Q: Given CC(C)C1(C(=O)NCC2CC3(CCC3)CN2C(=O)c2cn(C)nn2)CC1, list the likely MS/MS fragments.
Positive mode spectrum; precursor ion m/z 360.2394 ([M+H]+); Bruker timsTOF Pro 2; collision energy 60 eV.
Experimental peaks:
69.0705 39
77.0391 46
79.0547 100
81.0699 45
82.0292 84
83.0864 46
84.0447 61
94.0657 58
95.0612 60
96.0814 34
110.0359 71
111.0807 64
124.1131 61
161.0948 46
176.1188 80
178.1336 57
CCS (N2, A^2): 195.0
